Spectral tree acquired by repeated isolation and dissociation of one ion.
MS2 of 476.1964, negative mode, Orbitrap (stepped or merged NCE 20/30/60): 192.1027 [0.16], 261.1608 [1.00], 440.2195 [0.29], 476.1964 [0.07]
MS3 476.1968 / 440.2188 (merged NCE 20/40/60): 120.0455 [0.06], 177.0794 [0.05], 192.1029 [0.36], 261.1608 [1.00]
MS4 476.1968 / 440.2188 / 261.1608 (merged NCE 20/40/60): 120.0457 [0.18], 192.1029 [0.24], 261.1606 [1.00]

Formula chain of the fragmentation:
C24H31ClN3O5-, minus ClH gives C24H30N3O5-, minus C9H9NO3 gives C15H21N2O2-
adduct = [M+Cl]-
formula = C24H31N3O5
name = N1-(3,5-DIMETHOXYPHENYL)-N3-[(3-METHOXYPHENYL)METHYL]-3-METHYLPIPERIDINE-1,3-DICARBOXAMIDE
smiles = O=C(Nc1cc(OC)cc(OC)c1)N1CCCC(C)(C(=O)NCc2cccc(OC)c2)C1
